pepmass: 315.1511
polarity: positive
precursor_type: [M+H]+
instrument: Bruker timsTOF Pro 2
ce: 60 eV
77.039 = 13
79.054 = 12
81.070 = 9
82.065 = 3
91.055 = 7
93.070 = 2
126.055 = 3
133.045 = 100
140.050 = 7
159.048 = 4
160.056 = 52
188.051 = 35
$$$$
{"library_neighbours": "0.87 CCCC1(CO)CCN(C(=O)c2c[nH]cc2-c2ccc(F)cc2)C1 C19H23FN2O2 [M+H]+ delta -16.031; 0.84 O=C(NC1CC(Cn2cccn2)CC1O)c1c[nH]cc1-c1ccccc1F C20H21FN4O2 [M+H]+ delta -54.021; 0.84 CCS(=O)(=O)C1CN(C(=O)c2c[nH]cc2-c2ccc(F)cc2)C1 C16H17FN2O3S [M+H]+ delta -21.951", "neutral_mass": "314.1431", "candidate_formulas": "C13H22F4N2S (-0.5 ppm), C18H19FN2O2 (+2.4 ppm), C10H26N4O3S2 (-2.6 ppm), C14H28Cl2O3 (+7.2 ppm), C12H24ClFN2O4 (+9.4 ppm); 40 CHNOPSFCl formulas within 10 ppm", "formula": "C18H19FN2O2", "smiles": "O=C(c1c[nH]cc1-c1ccc(F)cc1)N1CCC2(CCOC2)C1"}
